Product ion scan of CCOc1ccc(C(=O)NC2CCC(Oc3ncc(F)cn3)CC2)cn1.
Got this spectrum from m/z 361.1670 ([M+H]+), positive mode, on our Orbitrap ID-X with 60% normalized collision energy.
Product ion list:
79.0538 (14, C6H7+), 81.0695 (63, C6H9+), 115.0299 (24, C4H4FN2O+), 122.0233 (100, C6H4NO2+), 139.0499 (37, C6H7N2O2+), 150.0546 (78, C8H8NO2+), 167.0814 (21, C8H11N2O2+)
